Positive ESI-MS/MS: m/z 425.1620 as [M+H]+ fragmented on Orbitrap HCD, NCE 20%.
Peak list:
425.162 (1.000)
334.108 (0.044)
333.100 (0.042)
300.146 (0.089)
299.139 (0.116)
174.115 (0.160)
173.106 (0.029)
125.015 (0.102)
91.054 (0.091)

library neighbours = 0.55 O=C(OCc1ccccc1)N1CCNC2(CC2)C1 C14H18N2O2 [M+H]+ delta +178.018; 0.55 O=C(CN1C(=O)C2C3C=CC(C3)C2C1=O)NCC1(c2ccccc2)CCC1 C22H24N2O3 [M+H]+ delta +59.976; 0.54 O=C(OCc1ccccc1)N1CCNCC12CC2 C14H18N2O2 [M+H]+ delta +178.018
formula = C24H25ClN2O3
precursor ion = C24H26ClN2O3+
neutral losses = C7H8 (toluene) to 333.100
diagnostic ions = 91.054 = benzyl/tropylium
groups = tertiary amine; benzene ring; piperazine; aryl chloride
smiles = O=c1cc(CN2CCN(Cc3ccccc3)CC2)occ1OCc1cccc(Cl)c1
